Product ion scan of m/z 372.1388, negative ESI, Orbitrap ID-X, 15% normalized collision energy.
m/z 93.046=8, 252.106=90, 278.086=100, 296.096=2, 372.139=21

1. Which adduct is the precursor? [M-H]-
2. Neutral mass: 373.1460
3. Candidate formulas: C19H23N3O3S (+0.2 ppm), C11H22ClF6N5 (-1.9 ppm), C13H29Cl2N5OS (-2.4 ppm); 45 CHNOPSFCl formulas within 5 ppm
4. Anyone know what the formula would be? C19H23N3O3S
5. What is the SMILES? O=C(Nc1cccnc1)Nc1cccc(CS(=O)(=O)C2CCCCC2)c1
